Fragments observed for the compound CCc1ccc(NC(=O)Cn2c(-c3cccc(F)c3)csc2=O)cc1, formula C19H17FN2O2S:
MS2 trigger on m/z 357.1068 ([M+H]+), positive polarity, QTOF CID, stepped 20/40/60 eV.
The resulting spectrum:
236.018/370,
208.023/643,
182.024/61,
180.029/1000,
160.022/49,
153.017/277,
152.010/38,
133.011/35,
109.045/412
CCS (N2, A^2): 184.5
